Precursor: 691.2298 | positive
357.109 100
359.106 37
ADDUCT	[2M+Na]+
FORMULA	C16H19ClN4O2
INSTRUMENT	Bruker timsTOF Pro 2
COLLISION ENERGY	20/40/60 eV combined
CCS	257.2
